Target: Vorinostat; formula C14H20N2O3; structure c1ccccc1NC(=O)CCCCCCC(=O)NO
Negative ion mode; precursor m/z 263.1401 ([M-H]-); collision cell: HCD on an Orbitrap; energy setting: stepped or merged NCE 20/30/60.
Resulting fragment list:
strong (>30%): 263.1392 92.0500 111.0810 41.9981
medium (5-30%): 126.0918
weak (<5%): 96.0449 83.0497 219.1494 71.0133 133.0401 58.0293
